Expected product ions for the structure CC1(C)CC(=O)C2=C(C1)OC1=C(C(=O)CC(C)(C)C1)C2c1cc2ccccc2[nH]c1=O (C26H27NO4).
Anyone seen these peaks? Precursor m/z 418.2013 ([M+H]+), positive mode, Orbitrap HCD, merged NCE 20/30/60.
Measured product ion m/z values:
[161.0233,0.06],[217.0859,0.53] = C13H13O3+,[273.1485,1.00] = C17H21O3+,[418.2005,0.34] = C26H28NO4+
